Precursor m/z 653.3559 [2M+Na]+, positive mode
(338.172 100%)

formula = C19H25NO3
fragments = 338.172 C19H25NNaO3+
instrument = Bruker timsTOF Pro 2
collision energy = stepped 20/40/60 eV
ccs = 241.3
